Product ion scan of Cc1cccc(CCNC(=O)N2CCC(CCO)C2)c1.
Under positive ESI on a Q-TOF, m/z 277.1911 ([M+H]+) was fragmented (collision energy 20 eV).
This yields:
strong (>30%): 116.107 [C6H14NO+] 142.087 [C7H12NO2+] 277.192 [C16H25N2O2+]
medium (5-30%): 99.081 [C6H11O+]
weak (<5%): 81.069 [C6H9+] 98.097 [C6H12N+] 114.091 [C6H12NO+] 119.086 [C9H11+]
Collision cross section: 165.0
